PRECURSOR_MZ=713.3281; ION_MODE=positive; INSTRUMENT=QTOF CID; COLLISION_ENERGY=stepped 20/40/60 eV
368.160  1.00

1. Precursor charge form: [2M+Na]+
2. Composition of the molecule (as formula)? C18H23N3O4
3. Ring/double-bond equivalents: 9
